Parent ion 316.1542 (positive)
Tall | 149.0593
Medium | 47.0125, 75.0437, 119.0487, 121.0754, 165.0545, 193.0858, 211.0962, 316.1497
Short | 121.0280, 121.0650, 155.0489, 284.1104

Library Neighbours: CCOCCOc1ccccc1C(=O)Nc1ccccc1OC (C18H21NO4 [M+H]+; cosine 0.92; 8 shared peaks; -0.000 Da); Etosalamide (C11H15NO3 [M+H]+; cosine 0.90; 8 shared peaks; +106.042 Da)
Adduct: [M+H]+
Formula: C18H21NO4
Fragments: 193.0858 C11H13O3+; 165.0545 C9H9O3+; 155.0489 C11H7O+; 149.0593 C9H9O2+; 121.0280 C7H5O2+; 119.0487 C8H7O+
Groups: amide; methoxy; benzene ring; furan
Smiles: COc1ccc(C2(CNC(=O)c3ccco3)CCOCC2)cc1
Instrument: Orbitrap ID-X
Collision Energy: 20% (normalized)
